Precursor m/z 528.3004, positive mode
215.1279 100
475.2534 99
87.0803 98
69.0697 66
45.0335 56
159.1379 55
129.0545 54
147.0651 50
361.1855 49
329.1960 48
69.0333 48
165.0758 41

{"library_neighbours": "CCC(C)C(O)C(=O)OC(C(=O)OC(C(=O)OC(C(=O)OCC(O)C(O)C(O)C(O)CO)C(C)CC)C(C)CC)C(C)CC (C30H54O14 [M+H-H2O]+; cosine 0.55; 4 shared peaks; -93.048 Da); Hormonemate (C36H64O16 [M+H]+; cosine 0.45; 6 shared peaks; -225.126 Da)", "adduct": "[M+NH4]+", "formula": "C23H42O12", "precursor_ion": "C23H46NO12+", "fragments": "475.2534 C23H39O10+, 215.1279 C11H19O4+, 159.1379 C9H19O2+, 147.0651 C6H11O4+, 129.0545 C6H9O3+, 87.0803 C5H11O+, 69.0697 C5H9+, 45.0335 C2H5O+", "class": "Organic acids and derivatives > Peptidomimetics > Depsipeptides", "smiles": "CCC(C)C(O)C(=O)OC(C(=O)OC(C(=O)OCC(O)C(O)C(O)C(O)CO)C(C)CC)C(C)C", "instrument": "Orbitrap ID-X, MSn scans merged into one pseudo-MS2", "collision_energy": "NCE 15/20/40/60 merged"}
